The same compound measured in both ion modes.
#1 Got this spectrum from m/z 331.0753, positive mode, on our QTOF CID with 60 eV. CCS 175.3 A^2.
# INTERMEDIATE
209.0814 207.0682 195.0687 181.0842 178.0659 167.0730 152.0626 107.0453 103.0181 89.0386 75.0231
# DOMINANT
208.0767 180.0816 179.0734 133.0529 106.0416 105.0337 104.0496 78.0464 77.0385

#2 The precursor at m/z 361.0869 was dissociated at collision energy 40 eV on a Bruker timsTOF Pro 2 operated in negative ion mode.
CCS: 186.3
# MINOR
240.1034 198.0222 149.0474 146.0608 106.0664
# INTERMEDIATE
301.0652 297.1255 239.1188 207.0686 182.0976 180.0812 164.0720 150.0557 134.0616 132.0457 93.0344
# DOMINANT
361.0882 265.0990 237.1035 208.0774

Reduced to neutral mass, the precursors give 362.0942 from 331.0753 as [M+H-CH3OH]+; 362.0942 from 361.0869 as [M-H]-.
1. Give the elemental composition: C17H18N2O5S
2. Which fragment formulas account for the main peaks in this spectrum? from the [M+H-CH3OH]+ precursor, 133.0529 C8H7NO+; 106.0416 C7H6O+; 105.0337 C7H5O+; 104.0496 C7H6N+; 78.0464 C6H6+
3. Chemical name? methyl 2-methyl-6-[4-(methylcarbamoyl)benzenesulfonamido]benzoate
4. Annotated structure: CNC(=O)c1ccc(S(=O)(=O)Nc2cccc(C)c2C(=O)OC)cc1
